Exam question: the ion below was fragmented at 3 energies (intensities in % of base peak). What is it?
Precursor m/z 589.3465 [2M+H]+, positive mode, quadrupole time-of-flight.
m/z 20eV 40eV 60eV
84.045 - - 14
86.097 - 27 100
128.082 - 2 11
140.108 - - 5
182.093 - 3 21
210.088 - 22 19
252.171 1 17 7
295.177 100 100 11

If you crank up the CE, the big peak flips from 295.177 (C14H23N4O3+) to 86.097 (C5H12N+).
Key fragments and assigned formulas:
295.177 C14H23N4O3+; 252.171 C13H22N3O2+; 210.088 C9H12N3O3+; 182.093 C8H12N3O2+; 128.082 C5H10N3O+; 86.097 C5H12N+; 84.045 C4H6NO+
Candidate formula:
C14H22N4O3
Elucidated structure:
C1C(=O)N(CC(C)C)CC1C(=O)NCC(C)c1ncon1
Give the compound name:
1-(2-methylpropyl)-N-[2-(1,2,4-oxadiazol-3-yl)propyl]-5-oxopyrrolidine-3-carboxamide
